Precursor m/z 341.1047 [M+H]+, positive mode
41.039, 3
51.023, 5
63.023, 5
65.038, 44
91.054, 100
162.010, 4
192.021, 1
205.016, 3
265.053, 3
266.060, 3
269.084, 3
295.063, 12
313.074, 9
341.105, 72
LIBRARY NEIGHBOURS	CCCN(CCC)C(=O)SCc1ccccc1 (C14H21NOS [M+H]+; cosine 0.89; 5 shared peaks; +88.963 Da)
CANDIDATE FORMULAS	C19H17ClN2O2 (-1.3 ppm), C11H19Cl2FN6O (-2.1 ppm), C14H17ClF4N2O (+2.6 ppm), C13H22Cl2F4O (-2.8 ppm), C7H19F3N6O2S2 (+3.3 ppm); 43 CHNOPSFCl formulas within 5 ppm
FORMULA	C19H17ClN2O2
FRAGMENTS	313.074 C17H14ClN2O2+; 295.063 C17H12ClN2O+; 269.084 C16H14ClN2+; 205.016 C10H6ClN2O+; 162.010 C9H5ClN+; 91.054 C7H7+
NEUTRAL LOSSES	C2H4 (ethylene) to 313.074, C2H6O (ethanol) to 295.063
DIAGNOSTIC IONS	91.054 = benzyl/tropylium
GROUPS	ester; benzene ring; pyridine; aryl chloride
SMILES	CCOC(=O)c1cnc2c(Cl)cccc2c1NCc1ccccc1
INSTRUMENT	Orbitrap ID-X, MSn scans merged into one pseudo-MS2
COLLISION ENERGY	merged NCE 20/40/45/60
